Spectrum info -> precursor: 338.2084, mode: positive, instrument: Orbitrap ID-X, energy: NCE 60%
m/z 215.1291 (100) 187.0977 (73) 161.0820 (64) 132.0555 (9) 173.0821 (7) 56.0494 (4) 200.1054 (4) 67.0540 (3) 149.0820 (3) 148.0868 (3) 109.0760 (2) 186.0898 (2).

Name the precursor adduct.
[M+H]+
Monoisotopic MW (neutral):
337.2015
What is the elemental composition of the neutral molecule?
C18H23N7
Identify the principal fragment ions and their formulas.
215.1291 C12H15N4+; 187.0977 C10H11N4+; 161.0820 C8H9N4+
rdbe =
11
Please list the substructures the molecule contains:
piperidine, pyrimidine
Annotated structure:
n1cc(C)cnc1N(C)C1CCCN(c2ncnc3c2ccn3C)C1
